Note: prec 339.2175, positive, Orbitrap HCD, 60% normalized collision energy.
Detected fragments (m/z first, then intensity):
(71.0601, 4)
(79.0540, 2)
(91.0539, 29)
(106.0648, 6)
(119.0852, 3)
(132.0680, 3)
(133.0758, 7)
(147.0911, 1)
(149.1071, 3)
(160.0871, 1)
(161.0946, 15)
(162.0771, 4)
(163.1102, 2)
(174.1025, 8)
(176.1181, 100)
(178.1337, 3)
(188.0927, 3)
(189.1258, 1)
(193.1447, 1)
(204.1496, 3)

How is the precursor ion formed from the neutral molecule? [M+H]+. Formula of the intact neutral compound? C20H26N4O. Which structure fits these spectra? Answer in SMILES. CCC(C(=O)NC1CCc2nc(N(C)C)ncc2C1)c1ccccc1.
